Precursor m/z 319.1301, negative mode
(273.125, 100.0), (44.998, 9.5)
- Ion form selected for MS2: [M+HCOO]-
- Formula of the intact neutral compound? C15H18N2O3
- Assign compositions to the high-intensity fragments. 273.125 C15H17N2O3-
- What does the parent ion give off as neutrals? CH2O2 (formic acid from the adduct) to 273.125
- Proposed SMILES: O=C1CC(C(=O)NC2c3ccccc3CC2O)CCN1
- MS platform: Orbitrap ID-X
- Collision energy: NCE 15
